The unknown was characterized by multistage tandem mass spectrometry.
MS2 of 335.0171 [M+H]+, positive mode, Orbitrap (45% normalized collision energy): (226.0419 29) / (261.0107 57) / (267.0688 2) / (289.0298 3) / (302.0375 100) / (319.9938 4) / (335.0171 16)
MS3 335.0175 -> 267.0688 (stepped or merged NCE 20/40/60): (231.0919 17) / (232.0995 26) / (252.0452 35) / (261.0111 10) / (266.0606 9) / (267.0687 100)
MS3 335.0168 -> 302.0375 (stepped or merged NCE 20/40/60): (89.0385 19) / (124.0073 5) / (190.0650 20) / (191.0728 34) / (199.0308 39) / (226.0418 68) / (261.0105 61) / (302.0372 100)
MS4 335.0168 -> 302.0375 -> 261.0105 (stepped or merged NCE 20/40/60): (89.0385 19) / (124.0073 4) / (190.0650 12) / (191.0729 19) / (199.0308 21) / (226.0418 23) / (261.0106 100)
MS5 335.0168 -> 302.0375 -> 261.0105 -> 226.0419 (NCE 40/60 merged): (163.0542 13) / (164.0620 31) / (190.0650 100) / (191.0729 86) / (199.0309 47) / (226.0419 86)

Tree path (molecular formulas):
C16H13Cl2N2S+ -(HS)-> C16H12Cl2N2+ -(C2H3N)-> C14H9Cl2N+ -(Cl)-> C14H9ClN+
What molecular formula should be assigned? C16H12Cl2N2S. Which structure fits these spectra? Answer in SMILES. CN1C(=S)CN=C(c2ccccc2Cl)c2cc(Cl)ccc21.
